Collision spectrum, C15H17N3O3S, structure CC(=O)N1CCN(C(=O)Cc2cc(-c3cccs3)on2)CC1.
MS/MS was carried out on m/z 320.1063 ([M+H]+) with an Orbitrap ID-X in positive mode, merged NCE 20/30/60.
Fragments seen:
**S [30-100%]** 87.0916, 136.0215, 192.0113, 278.0961, 320.1063
**M [5-30%]** 44.0495, 86.0599, 109.0106, 110.9899, 129.1022, 137.0056, 164.0165
**W [0-5%]** 70.0650, 112.0756, 113.0709, 182.0271
